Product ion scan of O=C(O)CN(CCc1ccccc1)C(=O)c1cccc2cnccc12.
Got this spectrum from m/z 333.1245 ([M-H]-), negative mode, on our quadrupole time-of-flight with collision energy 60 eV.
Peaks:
128.051 [100](C9H6N-) 183.055 [32](C11H7N2O-) 182.048 [9](C11H6N2O-) 167.060 [5](C11H7N2-) 195.057 [5](C12H7N2O-) 91.056 [3](C7H7-)
Collision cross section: 186.0
